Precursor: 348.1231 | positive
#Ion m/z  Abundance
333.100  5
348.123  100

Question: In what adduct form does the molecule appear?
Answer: [M]+
Question: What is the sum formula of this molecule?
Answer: C21H18NO4+
Question: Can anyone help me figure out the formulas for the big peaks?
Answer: 333.100 C20H15NO4+
Question: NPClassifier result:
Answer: Alkaloids / Tyrosine alkaloids
Question: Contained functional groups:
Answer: methoxy; benzene ring; pyridine
Question: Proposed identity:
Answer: chelerythrine
Question: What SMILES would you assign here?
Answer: COc1ccc2c(c[n+](C)c3c4cc5c(cc4ccc23)OCO5)c1OC
Question: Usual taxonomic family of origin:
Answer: Papaveraceae
Question: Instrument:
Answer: Orbitrap ID-X
Question: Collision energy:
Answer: 20% (normalized)
